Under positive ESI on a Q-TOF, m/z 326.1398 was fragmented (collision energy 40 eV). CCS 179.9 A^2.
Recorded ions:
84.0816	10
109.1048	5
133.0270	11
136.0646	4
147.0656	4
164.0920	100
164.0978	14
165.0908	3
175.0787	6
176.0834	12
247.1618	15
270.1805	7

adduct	[M+H]+
formula	C12H19N7O2S
fragments	164.0920 C7H10N5+, 147.0656 C7H7N4+, 84.0816 C5H10N+
diagnostic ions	84.0816 = tetrahydropyridinium (piperidine type)
rdbe	7
groups	sulfonamide; piperidine; imidazole; pyrimidine
name	4-[(9-ethyl-9H-purin-6-yl)amino]piperidine-1-sulfonamide
smiles	CCn1cnc2c(NC3CCN(S(N)(=O)=O)CC3)ncnc21
